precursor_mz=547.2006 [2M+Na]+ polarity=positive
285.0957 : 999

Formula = C12H14N4O3
Rdbe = 8
Instrument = Bruker timsTOF Pro 2
Collision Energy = 20 eV
Ccs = 233.8
